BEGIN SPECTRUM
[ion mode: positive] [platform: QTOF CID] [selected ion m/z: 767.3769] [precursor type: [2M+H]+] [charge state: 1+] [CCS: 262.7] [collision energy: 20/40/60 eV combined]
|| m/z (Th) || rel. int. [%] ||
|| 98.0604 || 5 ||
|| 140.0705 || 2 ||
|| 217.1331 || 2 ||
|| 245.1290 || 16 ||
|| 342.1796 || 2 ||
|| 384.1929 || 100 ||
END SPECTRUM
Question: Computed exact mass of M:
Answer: 383.1845
Question: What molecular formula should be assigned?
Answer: C21H25N3O4
Question: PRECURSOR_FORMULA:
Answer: C42H51N6O8+
Question: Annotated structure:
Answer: CC(=O)N1CCC(C(=O)N2CCCC3C(=O)N(Cc4ccccc4)C(=O)C32)C1
